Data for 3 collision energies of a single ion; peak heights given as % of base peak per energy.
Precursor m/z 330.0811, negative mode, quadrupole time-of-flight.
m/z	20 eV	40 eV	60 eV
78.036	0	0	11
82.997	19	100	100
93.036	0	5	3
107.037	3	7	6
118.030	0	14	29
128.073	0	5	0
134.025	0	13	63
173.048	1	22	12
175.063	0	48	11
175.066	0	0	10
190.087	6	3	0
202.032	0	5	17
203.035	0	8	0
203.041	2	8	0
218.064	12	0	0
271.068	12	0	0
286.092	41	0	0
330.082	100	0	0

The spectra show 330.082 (C17H16NO4S-) as the strongest signal at low energy, with 82.997 (C4H3S-) taking its place at high energy.
Adduct:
[M-H]-
Product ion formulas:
286.092 C16H16NO2S-; 271.068 C15H13NO2S-; 218.064 C12H12NOS-; 202.032 C11H8NOS-; 175.063 C10H9NO2-; 173.048 C10H7NO2-; 118.030 C7H4NO-; 82.997 C4H3S-
Molecular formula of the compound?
C17H17NO4S
Putative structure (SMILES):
O=C(C1CC1C(=O)O)N(Cc1cccs1)c1ccc(OC)cc1
